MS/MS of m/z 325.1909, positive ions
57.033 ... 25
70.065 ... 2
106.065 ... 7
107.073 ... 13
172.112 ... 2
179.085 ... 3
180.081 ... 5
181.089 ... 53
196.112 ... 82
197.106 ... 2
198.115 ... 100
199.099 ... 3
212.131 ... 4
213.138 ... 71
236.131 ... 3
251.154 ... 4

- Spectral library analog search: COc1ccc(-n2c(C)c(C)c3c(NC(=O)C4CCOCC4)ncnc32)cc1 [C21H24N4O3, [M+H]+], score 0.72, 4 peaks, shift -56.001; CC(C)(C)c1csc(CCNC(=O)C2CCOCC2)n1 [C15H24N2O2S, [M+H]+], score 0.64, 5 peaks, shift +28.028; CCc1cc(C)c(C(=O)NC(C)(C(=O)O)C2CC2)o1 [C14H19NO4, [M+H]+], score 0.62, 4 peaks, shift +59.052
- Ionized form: [M+H]+
- What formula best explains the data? C20H24N2O2
- Formula, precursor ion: C20H25N2O2+
- Note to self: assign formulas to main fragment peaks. 213.138 C14H17N2+, 196.112 C14H14N+, 107.073 C7H9N+, 106.065 C7H8N+, 57.033 C3H5O+
- Compound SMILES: CCC(=O)Nc1ccc(-c2ccc(NC(=O)CC)c(C)c2)cc1C
- Instrument: Orbitrap ID-X
- Collision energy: NCE 60
